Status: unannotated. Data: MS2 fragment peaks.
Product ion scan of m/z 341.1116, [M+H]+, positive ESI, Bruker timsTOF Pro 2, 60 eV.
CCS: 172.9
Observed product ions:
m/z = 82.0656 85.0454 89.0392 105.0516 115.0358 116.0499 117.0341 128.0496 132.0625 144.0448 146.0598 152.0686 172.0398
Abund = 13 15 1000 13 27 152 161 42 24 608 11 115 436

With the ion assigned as [M+H]+, the free molecule has mass 341.1116 - 1.0073 = 340.1043.
Filtering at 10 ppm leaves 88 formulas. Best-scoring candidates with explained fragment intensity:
C11H13FN8O4 -0.2 ppm, 100%
C16H15F3N2O3 +2.5 ppm, 100%
C14H12N8O3 +3.2 ppm, 99%
C12H14F2N8S +3.8 ppm, 100%
C16H18F2N2O2S -4.1 ppm, 100%
Fragment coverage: C16H15F3N2O3 equals C11H13FN8O4. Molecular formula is C16H15F3N2O3 (+2.5 ppm, RDBE 9).
Fragment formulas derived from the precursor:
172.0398 C10H6NO2+, loss of C6H10F3NO
152.0686 C6H9F3N+, loss of C10H7NO3
144.0448 C9H6NO+, loss of C7H10F3NO2
128.0496 C9H6N+, loss of C7H10F3NO3
116.0499 C8H6N+, loss of C8H10F3NO3
89.0392 C4H6FO+, loss of C12H10F2N2O2
Fragment-to-structure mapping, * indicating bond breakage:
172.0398 *C(=O)c1c[nH]c(=O)c2ccccc12
152.0686 *CC1C(C(F)(F)F)CCN1*
144.0448 *c1c[nH]c(=O)c2ccccc12
We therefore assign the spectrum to O=C(c1c[nH]c(=O)c2ccccc12)N1CCC(C(F)(F)F)C1CO, a compound of formula C16H15F3N2O3.
